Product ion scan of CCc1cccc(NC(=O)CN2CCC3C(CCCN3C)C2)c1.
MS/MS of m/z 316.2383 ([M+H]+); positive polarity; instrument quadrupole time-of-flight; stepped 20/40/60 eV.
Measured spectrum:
- >30%: 316.239 [C19H30N3O+]
- 5-30%: 110.097 [C7H12N+] 124.112 [C8H14N+] 84.081 [C5H10N+] 134.097 [C9H12N+] 70.065 [C4H8N+]
- <5%: 136.112 [C9H14N+] 138.128 [C9H16N+] 167.154 [C10H19N2+] 271.180 [C17H23N2O+] 96.082 [C6H10N+] 94.066 [C6H8N+] 95.086 [C7H11+] 122.096 [C8H12N+] 98.097 [C6H12N+] 108.081 [C7H10N+] 82.065 [C5H8N+]
